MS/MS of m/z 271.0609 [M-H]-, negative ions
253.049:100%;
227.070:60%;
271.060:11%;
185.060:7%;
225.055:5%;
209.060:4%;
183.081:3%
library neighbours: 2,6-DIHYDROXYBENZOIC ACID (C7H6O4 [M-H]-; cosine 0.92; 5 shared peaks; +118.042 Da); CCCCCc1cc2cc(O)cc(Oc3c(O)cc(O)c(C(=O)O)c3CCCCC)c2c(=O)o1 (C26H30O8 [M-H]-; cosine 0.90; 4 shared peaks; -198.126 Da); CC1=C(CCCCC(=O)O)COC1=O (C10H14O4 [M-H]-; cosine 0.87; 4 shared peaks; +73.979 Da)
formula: C15H12O5
fragments: 253.049 C15H9O4-; 227.070 C14H11O3-; 225.055 C14H9O3-
class: Benzene and substituted derivatives / Benzoic acids and derivatives
np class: Shikimates and Phenylpropanoids / Coumarins
groups: lactone; phenol; benzene ring
smiles: O=C1OC(c2ccc(O)cc2)Cc2cc(O)cc(O)c21
name: (3R)-6,8-dihydroxy-3-(4-hydroxyphenyl)-3,4-dihydroisochromen-1-one
main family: Hydrangeaceae
instrument: Orbitrap ID-X
collision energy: NCE 30
